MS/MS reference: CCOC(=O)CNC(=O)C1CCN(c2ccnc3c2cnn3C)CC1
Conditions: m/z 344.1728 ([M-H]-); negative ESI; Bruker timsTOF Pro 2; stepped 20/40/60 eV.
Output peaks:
132.045=4
138.056=7
147.068=27
215.130=11
254.141=9
270.136=5
298.132=100
316.141=6
344.173=22
CCS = 188.6
